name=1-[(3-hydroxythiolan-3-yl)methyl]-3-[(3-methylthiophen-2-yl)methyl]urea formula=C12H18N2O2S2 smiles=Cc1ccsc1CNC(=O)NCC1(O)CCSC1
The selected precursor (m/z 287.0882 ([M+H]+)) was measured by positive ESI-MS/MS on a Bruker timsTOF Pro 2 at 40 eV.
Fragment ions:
111.027=100
99.027=42
113.022=5
87.025=3
